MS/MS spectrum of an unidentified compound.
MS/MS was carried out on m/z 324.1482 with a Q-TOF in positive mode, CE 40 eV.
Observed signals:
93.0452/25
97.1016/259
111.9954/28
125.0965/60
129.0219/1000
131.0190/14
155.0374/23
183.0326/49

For [M+H]+ the neutral molecule weighs 324.1482 - 1.0073 = 323.1409.
Taking C16H22ClN3O2 from the 36 candidates at 10 ppm (+2.7 ppm error, RDBE 7).
Explained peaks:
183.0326 C8H8ClN2O+, loss of C8H15NO
129.0219 C5H6ClN2+, loss of C11H17NO2
125.0965 C8H13O+, loss of C8H10ClN3O
97.1016 C7H13+, loss of C9H10ClN3O2
Bond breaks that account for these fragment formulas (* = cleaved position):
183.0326 *C(C)C(=O)Nc1ncccc1Cl
129.0219 *Nc1ncccc1Cl
125.0965 *C(=O)CC1CCCCC1
97.1016 *CC1CCCCC1
Assigned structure CC(NC(=O)CC1CCCCC1)C(=O)Nc1ncccc1Cl; molecular formula C16H22ClN3O2.
